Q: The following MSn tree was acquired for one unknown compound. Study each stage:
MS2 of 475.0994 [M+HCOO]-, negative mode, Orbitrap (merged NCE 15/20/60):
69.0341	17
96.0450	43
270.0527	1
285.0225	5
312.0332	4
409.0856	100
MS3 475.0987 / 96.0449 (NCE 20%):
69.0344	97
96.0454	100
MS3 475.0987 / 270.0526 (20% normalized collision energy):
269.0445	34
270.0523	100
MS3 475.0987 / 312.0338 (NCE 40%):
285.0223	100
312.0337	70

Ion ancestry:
C22H18ClF2N4O4-, minus C17H12ClF2N3O3 gives C5H6NO-
Write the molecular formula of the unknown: C21H17ClF2N4O2. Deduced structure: C=CC(=O)N1CCN(c2ncnc3c(F)c(-c4c(O)cccc4F)c(Cl)cc23)CC1.
